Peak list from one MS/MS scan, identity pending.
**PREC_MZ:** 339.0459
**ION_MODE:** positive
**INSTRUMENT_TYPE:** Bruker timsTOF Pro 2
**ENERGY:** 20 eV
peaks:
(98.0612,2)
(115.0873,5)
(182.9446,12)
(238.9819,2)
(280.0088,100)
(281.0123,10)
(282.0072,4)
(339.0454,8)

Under [M+H]+, neutral M equals 339.0459 - 1.0073 = 338.0386 Da.
Elemental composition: C13H15BrN4O2, +2.3 ppm, RDBE 8.
Subformula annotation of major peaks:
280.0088 C11H11BrN3O+, loss of C2H5NO
115.0873 C5H11N2O+, loss of C8H5BrN2O
Structural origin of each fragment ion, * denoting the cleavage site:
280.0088 *C(C)NCc1noc(-c2cccc(Br)c2)n1
115.0873 *CNC(C)CC(N)=O
Identified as CC(CC(N)=O)NCc1noc(-c2cccc(Br)c2)n1 (molecular formula C13H15BrN4O2).
